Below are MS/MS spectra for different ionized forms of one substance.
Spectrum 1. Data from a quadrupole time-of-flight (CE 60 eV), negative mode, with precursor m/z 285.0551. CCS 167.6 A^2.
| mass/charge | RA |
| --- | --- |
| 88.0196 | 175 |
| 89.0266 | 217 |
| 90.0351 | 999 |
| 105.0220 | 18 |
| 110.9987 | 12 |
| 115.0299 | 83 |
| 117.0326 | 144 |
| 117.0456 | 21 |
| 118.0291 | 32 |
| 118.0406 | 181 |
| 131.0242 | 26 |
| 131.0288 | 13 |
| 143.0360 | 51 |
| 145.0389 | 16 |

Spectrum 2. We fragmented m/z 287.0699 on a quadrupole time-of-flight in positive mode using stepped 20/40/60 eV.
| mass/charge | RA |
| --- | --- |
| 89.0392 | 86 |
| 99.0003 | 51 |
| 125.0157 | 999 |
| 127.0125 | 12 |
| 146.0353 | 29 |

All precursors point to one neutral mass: 286.0624 from 285.0551 as [M-H]-, 286.0626 from 287.0699 as [M+H]+.
formula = C14H11ClN4O
fragments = from the [M+H]+ precursor, 125.0157 C7H6Cl+; 89.0392 C7H5+
smiles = O=C(NCc1ccc(Cl)cc1)c1cccc2nn[nH]c12
